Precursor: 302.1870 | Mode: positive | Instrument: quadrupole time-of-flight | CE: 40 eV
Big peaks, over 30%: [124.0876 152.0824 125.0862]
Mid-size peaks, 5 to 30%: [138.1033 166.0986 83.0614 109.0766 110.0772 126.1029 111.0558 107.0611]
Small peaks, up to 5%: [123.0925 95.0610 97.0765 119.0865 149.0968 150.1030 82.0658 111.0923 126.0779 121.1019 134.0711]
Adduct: [M+H]+
Formula: C17H23N3O2
Precursor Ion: C17H24N3O2+
Smiles: Cc1cc(C)c(OCC(=O)Nc2c(C)c(C)nn2C)c(C)c1
